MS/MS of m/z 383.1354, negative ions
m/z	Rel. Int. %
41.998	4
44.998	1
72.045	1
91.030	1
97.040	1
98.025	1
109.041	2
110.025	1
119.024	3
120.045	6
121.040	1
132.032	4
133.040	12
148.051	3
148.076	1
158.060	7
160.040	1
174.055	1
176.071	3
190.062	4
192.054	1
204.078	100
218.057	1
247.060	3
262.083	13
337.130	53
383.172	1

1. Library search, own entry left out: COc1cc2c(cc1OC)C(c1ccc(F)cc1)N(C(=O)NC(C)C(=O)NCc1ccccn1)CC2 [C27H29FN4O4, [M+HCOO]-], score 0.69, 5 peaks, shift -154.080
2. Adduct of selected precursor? [M+HCOO]-
3. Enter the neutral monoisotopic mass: 338.1379
4. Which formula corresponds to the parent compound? C18H18N4O3
5. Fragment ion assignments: 337.130 C18H17N4O3-; 204.078 C10H10N3O2-; 133.040 C7H5N2O-
6. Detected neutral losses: CH2O2 (formic acid from the adduct) to 337.130
7. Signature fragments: 41.998 = cyanate
8. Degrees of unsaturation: 12
9. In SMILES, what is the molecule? CCc1nnc(-c2ccc(=O)n(CC(=O)Nc3ccc(C)cc3)c2)o1
10. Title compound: 2-[5-(5-ETHYL-1,3,4-OXADIAZOL-2-YL)-2-OXO-1,2-DIHYDROPYRIDIN-1-YL]-N-(4-METHYLPHENYL)ACETAMIDE
11. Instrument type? Orbitrap ID-X, MSn scans merged into one pseudo-MS2
12. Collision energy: NCE 15/20/40/60 merged
